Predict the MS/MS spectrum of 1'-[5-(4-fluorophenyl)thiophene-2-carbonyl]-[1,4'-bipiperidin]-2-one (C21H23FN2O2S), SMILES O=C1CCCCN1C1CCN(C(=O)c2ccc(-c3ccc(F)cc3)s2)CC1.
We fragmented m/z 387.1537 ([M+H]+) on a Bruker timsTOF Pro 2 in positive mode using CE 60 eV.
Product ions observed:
133.045	100
205.012	58	C11H6FOS+
177.017	9	C10H6FS+
207.010	4
